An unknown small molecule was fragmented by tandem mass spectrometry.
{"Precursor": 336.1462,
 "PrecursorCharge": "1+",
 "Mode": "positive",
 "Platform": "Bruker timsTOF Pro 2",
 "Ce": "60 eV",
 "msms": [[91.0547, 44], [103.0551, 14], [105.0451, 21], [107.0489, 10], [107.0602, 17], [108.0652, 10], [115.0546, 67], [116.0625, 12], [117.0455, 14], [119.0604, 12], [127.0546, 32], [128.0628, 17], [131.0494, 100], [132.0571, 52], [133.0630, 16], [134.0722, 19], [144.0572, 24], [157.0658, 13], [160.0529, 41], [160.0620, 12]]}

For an [M+H]+ ion, the uncharged species has mass 336.1462 - 1.0073 = 335.1389 Da.
10 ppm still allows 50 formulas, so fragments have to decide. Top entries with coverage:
C15H18FN5O3 -1.3 ppm, 100%
C18H17N5O2 +2.1 ppm, 100%
C16H22N3O3P -2.8 ppm, 100%
Equal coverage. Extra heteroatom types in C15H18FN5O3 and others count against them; C18H17N5O2 stands (+2.1 ppm, RDBE 13).
Can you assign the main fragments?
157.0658 C11H9O+, loss of C7H9N5O
131.0494 C9H7O+, loss of C9H11N5O
128.0628 C10H8+, loss of C8H10N5O2
127.0546 C10H7+, loss of C8H11N5O2
115.0546 C9H7+, loss of C9H11N5O2
103.0551 C8H7+, loss of C10H11N5O2
91.0547 C7H7+, loss of C11H11N5O2; benzyl/tropylium
Give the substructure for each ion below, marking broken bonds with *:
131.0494 *Oc1cccc(C2CC2*)c1
115.0546 *c1cccc(C2CC2*)c1
Confirmed: COc1cccc(C2CC2C(=O)Nc2cccc(-n3cnnn3)c2)c1 (C18H17N5O2).
